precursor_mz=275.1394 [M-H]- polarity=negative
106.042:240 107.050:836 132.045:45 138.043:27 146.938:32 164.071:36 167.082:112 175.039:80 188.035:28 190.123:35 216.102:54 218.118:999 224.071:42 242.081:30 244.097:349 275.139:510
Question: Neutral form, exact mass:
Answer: 276.1474
Question: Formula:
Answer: C15H20N2O3
Question: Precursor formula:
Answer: C15H19N2O3-
Question: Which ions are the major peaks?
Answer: 244.097 C14H14NO3-; 218.118 C13H16NO2-; 216.102 C13H14NO2-; 175.039 C10H7O3-; 167.082 C8H11N2O2-; 132.045 C8H6NO-; 107.050 C7H7O-; 106.042 C7H6O-
Question: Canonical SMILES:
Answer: CNC(=O)C1CCCCN1C(=O)c1ccc(C)c(O)c1
Question: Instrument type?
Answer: Orbitrap ID-X, MSn scans merged into one pseudo-MS2
Question: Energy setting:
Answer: stepped or merged NCE 20/30/40/45/60
